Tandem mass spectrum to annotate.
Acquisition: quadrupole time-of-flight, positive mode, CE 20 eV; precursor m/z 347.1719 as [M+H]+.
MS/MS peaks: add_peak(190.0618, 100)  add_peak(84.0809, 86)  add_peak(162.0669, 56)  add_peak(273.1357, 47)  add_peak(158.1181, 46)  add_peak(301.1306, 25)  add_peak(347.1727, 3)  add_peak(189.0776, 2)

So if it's [M+H]+, the molecule itself is 347.1719 - 1.0073 = 346.1646 Da.
Q: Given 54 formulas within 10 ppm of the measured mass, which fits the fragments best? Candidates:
C10H22N10O2S -0.5 ppm, 100%
C17H22N4O4 +1.5 ppm, 100%
C14H23FN4O5 -1.8 ppm, 100%
C15H27N2O5P -3.3 ppm, 100%
C16H27ClN2O4 -3.8 ppm, 100%
Parsimony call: C17H22N4O4 (+1.5 ppm, RDBE 9) beats C10H22N10O2S, which covers the fragments equally but needs more heteroatom kinds.
Annotated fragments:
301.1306 C15H17N4O3+, loss of ethanol (C2H6O)
273.1357 C14H17N4O2+, loss of C3H6O2
190.0618 C9H8N3O2+, loss of C8H15NO2
162.0669 C8H8N3O+, loss of C9H15NO3
158.1181 C8H16NO2+, loss of C9H7N3O2
84.0809 C5H10N+, loss of C12H13N3O4
Bond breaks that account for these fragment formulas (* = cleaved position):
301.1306 *C(=O)C1(NC(=O)Cc2c(C)[nH]c3ccnn3c2=O)CCCC1
273.1357 *C1(NC(=O)Cc2c(C)[nH]c3ccnn3c2=O)CCCC1
190.0618 *C(=O)Cc1c(C)[nH]c2ccnn2c1=O
162.0669 *Cc1c(C)[nH]c2ccnn2c1=O
Result: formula C17H22N4O4, SMILES CCOC(=O)C1(NC(=O)Cc2c(C)[nH]c3ccnn3c2=O)CCCC1
